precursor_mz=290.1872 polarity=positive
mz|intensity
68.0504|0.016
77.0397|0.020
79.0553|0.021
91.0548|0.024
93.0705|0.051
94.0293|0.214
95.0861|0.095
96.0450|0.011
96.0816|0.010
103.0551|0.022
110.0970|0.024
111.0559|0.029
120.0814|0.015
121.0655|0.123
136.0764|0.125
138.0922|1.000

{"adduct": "[M+H]+", "neutral_mass": "289.1790", "candidate_formulas": "C13H24FN3O3 (-0.9 ppm), C16H23N3O2 (+3.1 ppm), C15H28ClNO2 (-3.2 ppm); 10 CHNOPSFCl formulas within 10 ppm", "formula": "C16H23N3O2", "precursor_ion": "C16H24N3O2+", "rdbe": "7", "smiles": "CC(C)n1cccc1C(=O)NC12CCCCC1NC(=O)C2", "name": "rac-N-[(3aR,7aS)-2-oxo-octahydro-1H-indol-3a-yl]-1-(propan-2-yl)-1H-pyrrole-2-carboxamide", "instrument": "Bruker timsTOF Pro 2", "collision_energy": "40 eV", "ccs": "172.5"}
